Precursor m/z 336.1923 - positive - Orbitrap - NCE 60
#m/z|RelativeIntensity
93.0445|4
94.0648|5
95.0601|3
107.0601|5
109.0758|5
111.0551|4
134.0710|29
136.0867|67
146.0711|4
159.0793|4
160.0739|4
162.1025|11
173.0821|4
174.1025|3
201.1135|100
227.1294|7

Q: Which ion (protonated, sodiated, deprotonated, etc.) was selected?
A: [M+H]+
Q: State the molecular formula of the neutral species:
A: C18H21N7
Q: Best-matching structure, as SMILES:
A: Cc1ccnc(N2CCN(c3nccn4nc(C5CC5)cc34)CC2)n1
